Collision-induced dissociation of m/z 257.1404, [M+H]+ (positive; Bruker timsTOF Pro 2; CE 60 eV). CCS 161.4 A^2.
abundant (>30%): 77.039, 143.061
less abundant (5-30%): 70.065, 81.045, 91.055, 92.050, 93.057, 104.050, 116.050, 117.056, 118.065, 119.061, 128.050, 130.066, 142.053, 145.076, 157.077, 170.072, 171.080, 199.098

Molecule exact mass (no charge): 256.1324
Molecular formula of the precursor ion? C14H17N4O+
Write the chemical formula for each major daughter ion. 199.098 C11H11N4+; 170.072 C10H8N3+; 119.061 C7H7N2+; 93.057 C6H7N+; 92.050 C6H6N+; 81.045 C4H5N2+; 77.039 C6H5+; 70.065 C4H8N+
Formula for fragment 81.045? C4H5N2+
The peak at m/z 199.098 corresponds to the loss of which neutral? C3H6O
Peaks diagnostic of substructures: 77.039 = phenyl, 70.065 = pyrrolinium (proline/pyrrolidine immonium)
Which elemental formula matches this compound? C14H16N4O
Ring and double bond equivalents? 9
Which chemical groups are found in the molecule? alcohol; aniline nitrogen; benzene ring; pyrrolidine; pyrimidine
Proposed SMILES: OC1CCN(c2cc(Nc3ccccc3)ncn2)C1
